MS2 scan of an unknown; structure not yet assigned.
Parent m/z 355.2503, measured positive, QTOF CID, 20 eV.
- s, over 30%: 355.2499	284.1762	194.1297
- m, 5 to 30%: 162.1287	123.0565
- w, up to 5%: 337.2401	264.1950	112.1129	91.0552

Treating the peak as [M+H]+ leaves a neutral of 355.2503 - 1.0073 = 354.2430 Da.
Searched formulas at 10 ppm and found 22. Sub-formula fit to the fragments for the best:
C19H35N2O2P -1.7 ppm, 100%
C20H35ClN2O -2.2 ppm, 100%
C21H30N4O +3.0 ppm, 100%
C14H27FN10 +7.4 ppm, 91%
Result: C21H30N4O (+3.0 ppm, RDBE 9). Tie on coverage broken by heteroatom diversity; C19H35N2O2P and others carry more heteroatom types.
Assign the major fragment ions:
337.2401 C21H29N4+, loss of water (H2O)
284.1762 C17H22N3O+, loss of C4H9N
264.1950 C14H24N4O+, loss of C7H7
194.1297 C10H16N3O+, loss of C11H15N
162.1287 C11H16N+, loss of C10H15N3O
123.0565 C6H7N2O+, loss of C15H24N2
Give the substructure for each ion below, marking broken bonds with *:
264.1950 *N1CC(C)(C)N(C(=O)c2cn(CC)cn2)CC1(C)C
123.0565 *C(=O)c1cn(CC)cn1
Structure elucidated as CCn1cnc(C(=O)N2CC(C)(C)N(Cc3ccccc3)CC2(C)C)c1; its formula is C21H30N4O.
